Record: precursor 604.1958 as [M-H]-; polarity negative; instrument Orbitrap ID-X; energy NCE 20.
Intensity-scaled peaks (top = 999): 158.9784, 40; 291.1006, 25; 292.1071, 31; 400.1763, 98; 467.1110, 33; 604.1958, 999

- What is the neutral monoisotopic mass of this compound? 605.2050
- Precursor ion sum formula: C32H26F4N5O3-
- Give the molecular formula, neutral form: C32H27F4N5O3
- What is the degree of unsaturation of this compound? 20
- What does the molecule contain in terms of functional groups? amide, benzene ring, pyridine, pyrimidine, trifluoromethyl, aryl fluoride
- Assigned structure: CCOc1ccc(-n2c(C(C)N(Cc3cccnc3)C(=O)Cc3ccc(F)c(C(F)(F)F)c3)nc3ncccc3c2=O)cc1
